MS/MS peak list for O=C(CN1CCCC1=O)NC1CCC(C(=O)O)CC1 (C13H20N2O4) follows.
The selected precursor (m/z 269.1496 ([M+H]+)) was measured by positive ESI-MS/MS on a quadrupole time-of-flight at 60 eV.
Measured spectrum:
DOMINANT, above 30% of base peak	98.061
INTERMEDIATE, 5-30%	70.065	79.054	81.070
MINOR, below 5%	69.033	126.055
